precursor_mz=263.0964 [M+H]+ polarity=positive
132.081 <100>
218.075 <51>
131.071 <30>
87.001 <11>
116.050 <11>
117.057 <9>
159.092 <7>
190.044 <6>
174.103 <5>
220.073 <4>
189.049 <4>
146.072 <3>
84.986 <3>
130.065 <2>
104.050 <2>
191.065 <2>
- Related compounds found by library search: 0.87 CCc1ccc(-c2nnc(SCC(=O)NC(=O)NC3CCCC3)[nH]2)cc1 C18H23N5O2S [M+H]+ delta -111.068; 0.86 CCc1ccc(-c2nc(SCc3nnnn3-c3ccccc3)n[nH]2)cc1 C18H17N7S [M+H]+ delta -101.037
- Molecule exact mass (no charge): 262.0888
- Which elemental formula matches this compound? C12H14N4OS
- Identify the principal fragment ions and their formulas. 218.075 C11H12N3S+, 190.044 C9H8N3S+, 174.103 C10H12N3+
- Deduced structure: CCc1ccc(-c2nnc(SCC(N)=O)[nH]2)cc1
- Any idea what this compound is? 2-{[5-(4-ethylphenyl)-4H-1,2,4-triazol-3-yl]sulfanyl}acetamide
- MS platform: Bruker timsTOF Pro 2
- Energy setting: 40 eV
- CCS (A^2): 161.1
